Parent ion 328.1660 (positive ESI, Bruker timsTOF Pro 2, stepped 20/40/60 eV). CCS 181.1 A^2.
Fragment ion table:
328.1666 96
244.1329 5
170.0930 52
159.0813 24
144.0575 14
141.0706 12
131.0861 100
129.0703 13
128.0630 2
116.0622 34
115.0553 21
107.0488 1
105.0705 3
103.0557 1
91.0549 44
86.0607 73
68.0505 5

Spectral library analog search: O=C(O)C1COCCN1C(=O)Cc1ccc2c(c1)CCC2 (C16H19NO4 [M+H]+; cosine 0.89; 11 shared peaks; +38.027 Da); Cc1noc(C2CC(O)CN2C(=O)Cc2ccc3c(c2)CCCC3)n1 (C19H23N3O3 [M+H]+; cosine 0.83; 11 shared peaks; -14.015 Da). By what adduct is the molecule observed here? [M+H]+. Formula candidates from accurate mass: C18H21N3O3 (+1.3 ppm), C17H26ClNO3 (-4.3 ppm), C14H17N9O (+9.5 ppm), C13H19F2N7O (-9.8 ppm); 36 CHNOPSFCl formulas within 10 ppm. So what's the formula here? C18H21N3O3. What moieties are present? amide, alcohol, benzene ring, pyrrolidine. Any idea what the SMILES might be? c1cc(C)ccc1C=CCC(=O)N1CC(O)CC1c1nc(C)no1.
